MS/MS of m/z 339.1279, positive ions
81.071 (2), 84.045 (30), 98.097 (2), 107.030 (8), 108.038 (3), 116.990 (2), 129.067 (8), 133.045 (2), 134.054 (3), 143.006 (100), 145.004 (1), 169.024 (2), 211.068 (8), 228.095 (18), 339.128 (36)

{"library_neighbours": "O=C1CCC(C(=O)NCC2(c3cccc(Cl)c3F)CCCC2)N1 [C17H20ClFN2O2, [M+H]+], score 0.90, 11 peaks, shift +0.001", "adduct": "[M+H]+", "formula": "C17H20ClFN2O2", "fragments": "228.095 C12H16ClFN+, 211.068 C12H13ClF+, 143.006 C7H5ClF+, 129.067 C5H9N2O2+, 107.030 C7H4F+, 84.045 C4H6NO+", "smiles": "O=C1CCC(C(=O)NCC2(c3ccc(F)cc3Cl)CCCC2)N1", "name": "(2R)-N-{[1-(2-chloro-4-fluorophenyl)cyclopentyl]methyl}-5-oxopyrrolidine-2-carboxamide", "instrument": "Bruker timsTOF Pro 2", "collision_energy": "20/40/60 eV combined", "ccs": "175.9"}
